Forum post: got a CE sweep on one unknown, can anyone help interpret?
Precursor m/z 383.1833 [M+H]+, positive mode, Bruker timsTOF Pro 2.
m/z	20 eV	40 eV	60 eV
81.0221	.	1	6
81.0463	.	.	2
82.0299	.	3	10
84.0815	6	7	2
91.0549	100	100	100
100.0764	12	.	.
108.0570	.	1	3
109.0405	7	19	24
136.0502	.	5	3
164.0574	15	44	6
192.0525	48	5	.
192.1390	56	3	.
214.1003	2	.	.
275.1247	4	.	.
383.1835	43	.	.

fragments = 192.1390 C12H18NO+, 192.0525 C7H6N5O2+, 164.0574 C6H6N5O+, 100.0764 C5H10NO+, 91.0549 C7H7+
formula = C19H22N6O3
smiles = Cn1ncc2c(=O)n(CC(=O)N3CCC(OCc4ccccc4)CC3)nnc21
name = 3-{2-[4-(benzyloxy)piperidin-1-yl]-2-oxoethyl}-7-methyl-3H,4H,7H-pyrazolo[3,4-d][1,2,3]triazin-4-one
